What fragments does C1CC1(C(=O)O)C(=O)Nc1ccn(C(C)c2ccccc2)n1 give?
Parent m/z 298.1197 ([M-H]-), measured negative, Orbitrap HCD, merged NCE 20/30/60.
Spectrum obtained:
41.9983 30
65.0143 31
81.0331 344
108.0205 400
148.0515 287
149.0588 841
150.0668 113
186.1030 51
254.1291 999
298.1192 248
